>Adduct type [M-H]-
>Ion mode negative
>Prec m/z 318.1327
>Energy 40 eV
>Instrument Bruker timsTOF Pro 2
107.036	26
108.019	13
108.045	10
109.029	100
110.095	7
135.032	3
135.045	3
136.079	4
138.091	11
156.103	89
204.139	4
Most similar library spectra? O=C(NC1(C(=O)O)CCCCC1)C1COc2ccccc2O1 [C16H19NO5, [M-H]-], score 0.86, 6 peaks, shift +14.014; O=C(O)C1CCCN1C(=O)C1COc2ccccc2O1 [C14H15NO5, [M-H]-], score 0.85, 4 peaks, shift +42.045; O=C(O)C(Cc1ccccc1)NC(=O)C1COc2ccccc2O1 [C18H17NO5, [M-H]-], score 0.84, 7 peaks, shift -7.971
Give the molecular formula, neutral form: C17H21NO5
Top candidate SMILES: O=C(O)CCC1CCCCN1C(=O)C1COc2ccccc2O1
